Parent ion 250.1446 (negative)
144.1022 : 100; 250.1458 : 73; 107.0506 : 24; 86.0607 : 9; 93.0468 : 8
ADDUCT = [M-H]-
NEUTRAL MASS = 251.1521
FORMULA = C14H21NO3
FRAGMENTS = 144.1022 C7H14NO2-; 107.0506 C7H7O-; 86.0607 C4H8NO-
SMILES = OCCC1(NCc2ccc(O)cc2)CCOCC1
INSTRUMENT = Bruker timsTOF Pro 2
COLLISION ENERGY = 20 eV
CCS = 163.9
